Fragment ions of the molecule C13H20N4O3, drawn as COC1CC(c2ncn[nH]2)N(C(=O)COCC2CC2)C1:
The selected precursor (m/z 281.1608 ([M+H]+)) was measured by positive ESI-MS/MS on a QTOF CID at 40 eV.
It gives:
209.104:20[C9H13N4O2+] 181.109:8[C8H13N4O+] 177.078:6[C8H9N4O+] 169.109:51[C7H13N4O+] 149.082:6[C7H9N4+] 137.083:55[C6H9N4+] 135.067:7[C6H7N4+] 132.066:24[C5H10NO3+] 124.088:6[C6H10N3+] 120.056:100[C6H6N3+] 100.076:31[C5H10NO+] 96.056:11[C4H6N3+] 86.061:12[C4H8NO+] 74.061:29[C3H8NO+] 70.041:18[C2H4N3+] 68.050:7[C4H6N+]
CCS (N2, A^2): 163.9
